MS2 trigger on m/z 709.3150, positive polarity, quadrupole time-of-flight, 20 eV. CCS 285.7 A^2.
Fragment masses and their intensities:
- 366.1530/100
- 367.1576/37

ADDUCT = [2M+Na]+
FORMULA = C17H21N5O3
FRAGMENTS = 366.1530 C17H21N5NaO3+
